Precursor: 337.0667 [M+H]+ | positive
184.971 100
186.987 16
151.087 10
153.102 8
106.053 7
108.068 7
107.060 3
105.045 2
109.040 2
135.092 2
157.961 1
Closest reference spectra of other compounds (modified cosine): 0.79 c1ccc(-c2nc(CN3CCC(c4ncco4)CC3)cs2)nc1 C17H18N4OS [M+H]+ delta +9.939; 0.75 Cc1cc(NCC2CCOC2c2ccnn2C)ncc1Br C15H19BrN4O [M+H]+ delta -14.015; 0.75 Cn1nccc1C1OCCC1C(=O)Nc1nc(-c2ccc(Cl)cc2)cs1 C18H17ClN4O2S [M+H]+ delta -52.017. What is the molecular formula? C14H17BrN4O. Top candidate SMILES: Cn1cc(C2OCCC2CNc2cncc(Br)c2)cn1. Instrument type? Bruker timsTOF Pro 2. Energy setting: 40 eV. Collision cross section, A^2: 173.2.
